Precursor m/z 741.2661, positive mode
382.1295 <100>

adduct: [2M+Na]+
formula: C20H17N5O2
instrument: Bruker timsTOF Pro 2
collision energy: 20 eV
ccs: 263.4
